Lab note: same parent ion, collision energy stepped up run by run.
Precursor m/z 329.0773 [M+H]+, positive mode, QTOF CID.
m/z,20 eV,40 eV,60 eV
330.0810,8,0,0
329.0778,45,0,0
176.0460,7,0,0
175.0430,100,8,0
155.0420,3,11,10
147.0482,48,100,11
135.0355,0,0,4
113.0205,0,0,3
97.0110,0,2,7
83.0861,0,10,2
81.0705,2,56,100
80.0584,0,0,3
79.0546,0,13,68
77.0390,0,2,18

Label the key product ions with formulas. 155.0420 C7H5F2N2+; 147.0482 C6H11O2S+; 81.0705 C6H9+; 77.0390 C6H5+. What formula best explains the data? C14H14F2N2O3S. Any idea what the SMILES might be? O=S1(=O)CCCC(Cc2nc(-c3ccc(F)cc3F)no2)C1.
